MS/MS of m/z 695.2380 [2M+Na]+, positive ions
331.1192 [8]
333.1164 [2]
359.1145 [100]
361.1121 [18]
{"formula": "C17H21ClN2O3", "precursor_ion": "C34H42Cl2N4NaO6+", "instrument": "Bruker timsTOF Pro 2", "collision_energy": "60 eV", "ccs": "248.1"}
